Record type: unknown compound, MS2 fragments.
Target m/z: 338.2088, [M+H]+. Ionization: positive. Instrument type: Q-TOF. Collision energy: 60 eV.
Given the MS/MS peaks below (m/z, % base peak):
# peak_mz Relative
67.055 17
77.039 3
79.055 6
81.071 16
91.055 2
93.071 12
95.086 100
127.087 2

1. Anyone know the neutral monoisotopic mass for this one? 337.2002
2. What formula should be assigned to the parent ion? C17H28N3O4+
3. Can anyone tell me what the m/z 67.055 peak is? C5H7+
4. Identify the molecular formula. C17H27N3O4
5. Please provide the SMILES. CC(NC(=O)CC1CCC(C(=O)O)CC1)c1nc(C(C)(C)C)no1
